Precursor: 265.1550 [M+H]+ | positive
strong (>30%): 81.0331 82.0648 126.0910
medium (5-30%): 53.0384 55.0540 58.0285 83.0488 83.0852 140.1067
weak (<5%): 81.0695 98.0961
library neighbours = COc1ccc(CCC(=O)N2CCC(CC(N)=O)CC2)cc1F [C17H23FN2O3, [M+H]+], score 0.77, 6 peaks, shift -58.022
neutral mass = 264.1474
formula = C14H20N2O3
fragments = 126.0910 C7H12NO+; 82.0648 C5H8N+; 81.0331 C5H5O+; 58.0285 C2H4NO+; 55.0540 C4H7+
smiles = CNC(=O)CC1CCN(C(=O)Cc2ccoc2)CC1
instrument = Orbitrap ID-X
collision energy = NCE 60%
